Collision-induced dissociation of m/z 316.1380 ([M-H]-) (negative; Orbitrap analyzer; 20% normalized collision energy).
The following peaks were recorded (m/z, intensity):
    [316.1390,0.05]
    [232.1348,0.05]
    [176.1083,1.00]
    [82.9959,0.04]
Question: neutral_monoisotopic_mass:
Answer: 317.1449
Question: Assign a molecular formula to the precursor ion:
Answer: C18H22NO2S-
Question: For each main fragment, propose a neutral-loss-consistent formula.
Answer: 232.1348 C14H18NO2-; 176.1083 C11H14NO-; 82.9959 C4H3S-
Question: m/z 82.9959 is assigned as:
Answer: C4H3S-
Question: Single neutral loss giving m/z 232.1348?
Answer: C4H4S
Question: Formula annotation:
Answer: C18H23NO2S
Question: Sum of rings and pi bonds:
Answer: 8
Question: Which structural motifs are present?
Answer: amide, alcohol, benzene ring, thiophene
Question: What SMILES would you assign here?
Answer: CC(C)(C)c1ccc(C(=O)NCCC(O)c2cccs2)cc1
